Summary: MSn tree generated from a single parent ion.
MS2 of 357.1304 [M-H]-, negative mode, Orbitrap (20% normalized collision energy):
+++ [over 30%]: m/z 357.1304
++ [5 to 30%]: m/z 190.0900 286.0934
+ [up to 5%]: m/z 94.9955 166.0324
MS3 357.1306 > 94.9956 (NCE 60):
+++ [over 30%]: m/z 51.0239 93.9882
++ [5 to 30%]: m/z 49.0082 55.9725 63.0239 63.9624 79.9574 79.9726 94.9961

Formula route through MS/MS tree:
C16H25N2O3S2- -(C11H22N2O3S)-> C5H3S-
formula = C16H26N2O3S2
smiles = N(C1CCCCCCC1)S(=O)(=O)c1ccc(CCNC(C)=O)s1
